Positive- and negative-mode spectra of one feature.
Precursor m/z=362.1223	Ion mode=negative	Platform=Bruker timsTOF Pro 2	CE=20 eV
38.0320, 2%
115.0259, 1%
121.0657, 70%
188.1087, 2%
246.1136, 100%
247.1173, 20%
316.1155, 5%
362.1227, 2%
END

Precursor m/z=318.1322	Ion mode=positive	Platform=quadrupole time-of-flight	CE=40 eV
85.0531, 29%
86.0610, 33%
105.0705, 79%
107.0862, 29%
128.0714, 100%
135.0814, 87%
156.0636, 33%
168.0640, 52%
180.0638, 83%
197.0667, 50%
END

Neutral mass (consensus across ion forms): 317.1241 from 362.1223 as [M+HCOO]-, 317.1249 from 318.1322 as [M+H]+
FORMULA	C15H18F3NO3
FRAGMENTS	from the [M+H]+ precursor, 197.0667 C7H10F3NO2+; 180.0638 C7H9F3NO+; 168.0640 C6H9F3NO+; 128.0714 C6H10NO2+; 86.0610 C4H8NO+
SMILES	Cc1cccc(C)c1OCC(=O)N1CCC(O)(C(F)(F)F)C1
NAME	2-(2,6-dimethylphenoxy)-1-[3-hydroxy-3-(trifluoromethyl)pyrrolidin-1-yl]ethan-1-one
